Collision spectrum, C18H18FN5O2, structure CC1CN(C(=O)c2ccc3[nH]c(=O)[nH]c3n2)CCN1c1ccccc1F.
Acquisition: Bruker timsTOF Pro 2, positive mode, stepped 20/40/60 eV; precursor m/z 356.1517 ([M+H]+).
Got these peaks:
abundant [> 30 %] | 134.035, 162.030, 205.073, 356.152
less abundant [5–30 %] | 79.029, 106.041, 107.025, 138.072, 161.047, 195.129, 245.104, 299.094
low abundance [≤ 5 %] | 152.046, 219.088
Collision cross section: 187.4
